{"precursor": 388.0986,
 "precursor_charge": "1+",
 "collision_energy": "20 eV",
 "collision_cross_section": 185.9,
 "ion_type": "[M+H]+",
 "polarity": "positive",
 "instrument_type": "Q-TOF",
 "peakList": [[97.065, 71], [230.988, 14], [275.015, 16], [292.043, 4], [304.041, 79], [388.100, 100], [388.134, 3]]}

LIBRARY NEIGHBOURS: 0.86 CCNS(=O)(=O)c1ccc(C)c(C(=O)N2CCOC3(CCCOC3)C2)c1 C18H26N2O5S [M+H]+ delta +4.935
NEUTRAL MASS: 387.0907
CANDIDATE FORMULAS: C17H22ClNO5S (+1.6 ppm), C17H23FNO2PS2 (+5.5 ppm), C18H12F3N5O2 (-7.7 ppm), C20H16ClF2N3O (-9.5 ppm); 150 CHNOPSFCl formulas within 10 ppm
FORMULA: C17H22ClNO5S
SMILES: CCS(=O)(=O)c1ccc(Cl)c(C(=O)N2CCOC3(CCCOC3)C2)c1
